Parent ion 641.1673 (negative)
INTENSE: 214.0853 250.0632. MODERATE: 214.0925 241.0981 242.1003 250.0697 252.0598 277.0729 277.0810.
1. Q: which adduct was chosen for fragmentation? [2M-H]-
2. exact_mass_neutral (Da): 321.0880
3. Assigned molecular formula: C15H16ClN3O3
4. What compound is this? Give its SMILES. O=C(Cc1ccc(O)cc1Cl)N1CCCCC1c1ncon1
5. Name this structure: 2-(2-chloro-4-hydroxyphenyl)-1-[2-(1,2,4-oxadiazol-3-yl)piperidin-1-yl]ethan-1-one
6. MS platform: Bruker timsTOF Pro 2
7. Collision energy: 60 eV
8. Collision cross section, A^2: 240.5
